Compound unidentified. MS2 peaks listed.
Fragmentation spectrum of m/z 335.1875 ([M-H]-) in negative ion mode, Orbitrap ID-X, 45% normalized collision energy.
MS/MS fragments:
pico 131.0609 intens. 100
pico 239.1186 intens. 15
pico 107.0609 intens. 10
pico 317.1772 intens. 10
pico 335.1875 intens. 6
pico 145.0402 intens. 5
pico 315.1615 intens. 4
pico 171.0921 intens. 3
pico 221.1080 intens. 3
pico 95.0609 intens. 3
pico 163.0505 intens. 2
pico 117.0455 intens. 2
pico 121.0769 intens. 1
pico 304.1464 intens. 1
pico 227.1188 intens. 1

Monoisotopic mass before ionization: 336.1950. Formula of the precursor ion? C20H23N4O-. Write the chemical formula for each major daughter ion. 239.1186 C15H15N2O-; 131.0609 C8H7N2-; 107.0609 C6H7N2-. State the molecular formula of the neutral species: C20H24N4O. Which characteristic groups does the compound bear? ketone, aniline nitrogen, benzene ring, pyrazole. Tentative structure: Cc1c(C2Nc3ccccc3NC3=C2C(=O)CC(C)(C)C3)cnn1C.
